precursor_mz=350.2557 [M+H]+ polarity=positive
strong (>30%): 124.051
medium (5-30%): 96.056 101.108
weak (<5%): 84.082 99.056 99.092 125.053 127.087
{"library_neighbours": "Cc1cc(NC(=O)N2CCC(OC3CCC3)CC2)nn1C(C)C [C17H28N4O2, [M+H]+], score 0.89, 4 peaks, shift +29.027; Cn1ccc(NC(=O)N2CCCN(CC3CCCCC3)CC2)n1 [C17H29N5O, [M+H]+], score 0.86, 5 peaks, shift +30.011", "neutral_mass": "349.2478", "formula": "C18H31N5O2", "rdbe": "6", "groups": "amide, urea, pyrazole", "smiles": "CCC(C)n1nc(NC(=O)N2CCCN(C(=O)C(C)C)CC2)cc1C", "instrument": "Bruker timsTOF Pro 2", "collision_energy": "60 eV", "ccs": "184.7"}
